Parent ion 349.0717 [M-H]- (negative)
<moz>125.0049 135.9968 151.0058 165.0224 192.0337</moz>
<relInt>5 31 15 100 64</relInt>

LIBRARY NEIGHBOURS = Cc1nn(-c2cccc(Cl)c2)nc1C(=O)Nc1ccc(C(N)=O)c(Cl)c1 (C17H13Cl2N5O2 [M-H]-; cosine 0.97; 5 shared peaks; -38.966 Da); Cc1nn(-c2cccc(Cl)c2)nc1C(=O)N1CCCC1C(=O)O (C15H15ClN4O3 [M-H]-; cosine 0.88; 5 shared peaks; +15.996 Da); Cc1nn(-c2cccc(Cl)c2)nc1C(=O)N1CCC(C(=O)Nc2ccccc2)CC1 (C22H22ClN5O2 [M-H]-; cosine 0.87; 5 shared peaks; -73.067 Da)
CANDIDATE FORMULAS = C15H15ClN4O4 (+2.3 ppm), C11H20ClFO9 (+2.8 ppm), C11H19ClF3N2O3P (+4.5 ppm), C20H15ClN2O2 (-9.2 ppm); 124 CHNOPSFCl formulas within 10 ppm
FORMULA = C15H15ClN4O4
SMILES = Cc1nn(-c2cccc(Cl)c2)nc1C(=O)N1CCOC(C(=O)O)C1
NAME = 4-[2-(3-chlorophenyl)-5-methyl-2H-1,2,3-triazole-4-carbonyl]morpholine-2-carboxylic acid
INSTRUMENT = Bruker timsTOF Pro 2
COLLISION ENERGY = 40 eV
CCS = 184.2
